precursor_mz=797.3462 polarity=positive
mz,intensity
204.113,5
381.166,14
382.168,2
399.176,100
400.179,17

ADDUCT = [2M+H]+
FORMULA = C17H21F3N6O2
PRECURSOR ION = C34H43F6N12O4+
FRAGMENTS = 204.113 C11H14N3O+
SMILES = FC(F)(F)c1cc(C)nnc1NCC1CC(c2nnc3n2CCOC3)CC1O
INSTRUMENT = Bruker timsTOF Pro 2
COLLISION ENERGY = 20/40/60 eV combined
CCS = 261.2
